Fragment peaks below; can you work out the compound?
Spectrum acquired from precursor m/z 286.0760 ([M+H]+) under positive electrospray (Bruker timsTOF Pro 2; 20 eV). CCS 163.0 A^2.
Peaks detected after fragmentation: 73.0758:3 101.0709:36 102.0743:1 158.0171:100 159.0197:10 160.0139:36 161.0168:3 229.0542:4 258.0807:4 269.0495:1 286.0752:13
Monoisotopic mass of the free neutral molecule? 285.0680. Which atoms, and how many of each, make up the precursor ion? C12H14ClFN3O2+. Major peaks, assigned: 258.0807 C11H14ClFN3O+, 229.0542 C10H11ClFN2O+, 158.0171 C7H6ClFN+, 101.0709 C4H9N2O+. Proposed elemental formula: C12H13ClFN3O2. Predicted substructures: amide; lactam; aniline nitrogen; benzene ring; piperazine; aryl fluoride; aryl chloride. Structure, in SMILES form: c1ccc(F)c(NCC(=O)N2CCNC(=O)C2)c1Cl.
